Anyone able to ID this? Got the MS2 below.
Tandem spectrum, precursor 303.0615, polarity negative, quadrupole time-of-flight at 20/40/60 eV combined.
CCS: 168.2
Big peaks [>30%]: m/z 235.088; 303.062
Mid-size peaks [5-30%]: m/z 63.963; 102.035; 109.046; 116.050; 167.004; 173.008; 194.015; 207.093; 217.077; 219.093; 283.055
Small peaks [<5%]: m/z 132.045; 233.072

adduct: [M-H]-
precursor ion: C15H12FN2O2S-
formula: C15H13FN2O2S
rdbe: 10
groups: nitrile; sulfonamide; benzene ring; aryl fluoride
name: N-[(3-cyanophenyl)methyl]-1-(2-fluorophenyl)methanesulfonamide
smiles: N#Cc1cccc(CNS(=O)(=O)Cc2ccccc2F)c1
